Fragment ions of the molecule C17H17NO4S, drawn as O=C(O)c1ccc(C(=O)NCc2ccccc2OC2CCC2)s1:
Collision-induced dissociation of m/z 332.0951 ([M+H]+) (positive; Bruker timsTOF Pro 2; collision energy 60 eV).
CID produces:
strong (>30%): 77.0390 [C6H5+] 79.0545 [C6H7+] 91.0545 [C7H7+] 105.0698 [C8H9+] 107.0496 [C7H7O+] 110.9899 [C5H3OS+] 154.9801 [C6H3O3S+]
medium (5-30%): 119.0501 [C8H7O+]
